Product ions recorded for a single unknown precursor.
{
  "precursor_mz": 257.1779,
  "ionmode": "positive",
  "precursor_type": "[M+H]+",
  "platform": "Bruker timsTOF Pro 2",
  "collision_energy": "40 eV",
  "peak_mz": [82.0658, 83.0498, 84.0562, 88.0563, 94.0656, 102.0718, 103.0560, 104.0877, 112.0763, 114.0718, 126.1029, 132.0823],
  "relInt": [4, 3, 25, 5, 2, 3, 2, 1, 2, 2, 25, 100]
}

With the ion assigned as [M+H]+, the free molecule has mass 257.1779 - 1.0073 = 256.1706.
With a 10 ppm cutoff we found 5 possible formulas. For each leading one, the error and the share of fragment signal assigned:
C14H25ClN2 0.0 ppm, 3%
C12H21FN4O +2.7 ppm, 100%
C12H24N4S -6.0 ppm, 35%
C15H20N4 +7.1 ppm, 92%
Note: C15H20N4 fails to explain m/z 88.0563, but C12H21FN4O accounts for it as C4H7FN+.
Of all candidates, C12H21FN4O explains the product ions best (+2.7 ppm, RDBE 4).
With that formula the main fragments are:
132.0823 C6H11FNO+, loss of C6H11N3
126.1029 C6H12N3+, loss of C6H10FNO
88.0563 C4H7FN+, loss of C8H15N3O
84.0562 C3H6N3+, loss of C9H16FNO
82.0658 C5H8N+, loss of C7H14FN3O
Possible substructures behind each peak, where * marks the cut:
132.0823 *CN1CC(F)CC1CO
126.1029 *c1nnc(C)n1CCC
88.0563 *C1CC(F)CN1*
84.0562 *c1nnc(C)n1*
The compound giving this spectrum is [(2S,4S)-4-fluoro-1-[(5-methyl-4-propyl-4H-1,2,4-triazol-3-yl)methyl]pyrrolidin-2-yl]methanol, C12H21FN4O, SMILES CCCn1c(C)nnc1CN1CC(F)CC1CO.
